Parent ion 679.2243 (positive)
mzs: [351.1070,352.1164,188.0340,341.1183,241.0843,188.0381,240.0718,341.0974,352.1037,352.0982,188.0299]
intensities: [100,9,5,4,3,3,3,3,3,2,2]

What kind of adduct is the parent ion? [2M+Na]+. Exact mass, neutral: 328.1172. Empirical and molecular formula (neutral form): C16H16N4O4. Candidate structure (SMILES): Cc1oc2ncnc(NC(=O)CCNC(=O)c3ccco3)c2c1C. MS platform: Bruker timsTOF Pro 2. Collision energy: 40 eV. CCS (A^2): 249.8.
